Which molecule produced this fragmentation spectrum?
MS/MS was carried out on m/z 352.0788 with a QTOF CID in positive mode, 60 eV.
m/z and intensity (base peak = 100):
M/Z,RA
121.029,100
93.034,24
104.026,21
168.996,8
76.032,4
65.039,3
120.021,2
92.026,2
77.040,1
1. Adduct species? [M+H]+
2. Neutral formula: C15H17N3O3S2
3. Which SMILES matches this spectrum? c1cc(C(=O)Nc2nc(C)ns2)ccc1S(=O)(=O)C1CCCC1
4. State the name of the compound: 4-(cyclopentanesulfonyl)-N-(3-methyl-1,2,4-thiadiazol-5-yl)benzamide
